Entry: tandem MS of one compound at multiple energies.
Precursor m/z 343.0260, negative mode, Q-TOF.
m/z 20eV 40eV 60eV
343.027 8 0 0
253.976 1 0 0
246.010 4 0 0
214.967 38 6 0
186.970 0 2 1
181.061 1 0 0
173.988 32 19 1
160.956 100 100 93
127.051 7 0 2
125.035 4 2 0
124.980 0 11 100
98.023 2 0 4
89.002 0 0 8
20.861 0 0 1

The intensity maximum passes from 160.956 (C6H3Cl2O-) at low energy to 124.980 (C6H2ClO-) at high energy.
ADDUCT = [M-H]-
FORMULA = C14H14Cl2N2O4
SMILES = CC(Oc1ccc(Cl)c(Cl)c1)C(=O)N1CC2(CNC(=O)O2)C1
NAME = 2-[2-(3,4-dichlorophenoxy)propanoyl]-5-oxa-2,7-diazaspiro[3.4]octan-6-one
